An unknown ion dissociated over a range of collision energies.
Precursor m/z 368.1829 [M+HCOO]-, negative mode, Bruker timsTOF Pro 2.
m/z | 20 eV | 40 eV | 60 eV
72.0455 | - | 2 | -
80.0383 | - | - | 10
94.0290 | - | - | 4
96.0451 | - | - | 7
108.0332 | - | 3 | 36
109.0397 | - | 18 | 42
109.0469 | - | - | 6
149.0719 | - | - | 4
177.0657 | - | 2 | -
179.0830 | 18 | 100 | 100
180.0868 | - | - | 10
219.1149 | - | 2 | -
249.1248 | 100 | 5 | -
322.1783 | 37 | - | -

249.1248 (C13H17N2O3-) is most intense at low collision energy but is overtaken by 179.0830 (C9H11N2O2-) at high collision energy.
{"formula": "C16H25N3O4", "smiles": "CNC(=O)CC1(O)CCCN(C(=O)c2c(C)noc2C(C)C)C1"}
